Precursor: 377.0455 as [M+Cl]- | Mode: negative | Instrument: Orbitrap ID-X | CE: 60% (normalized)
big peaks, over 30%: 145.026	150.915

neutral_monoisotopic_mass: 342.0762
Which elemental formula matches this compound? C14H13F3N4OS
What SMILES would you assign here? Cc1nnc(N2CC(NC(=O)c3ccccc3C(F)(F)F)C2)s1
